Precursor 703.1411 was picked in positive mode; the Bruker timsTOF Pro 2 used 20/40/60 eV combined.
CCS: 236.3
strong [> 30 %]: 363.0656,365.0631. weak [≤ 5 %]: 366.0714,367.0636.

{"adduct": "[2M+Na]+", "formula": "C14H17ClN4O2S", "precursor_ion": "C28H34Cl2N8NaO4S2+"}
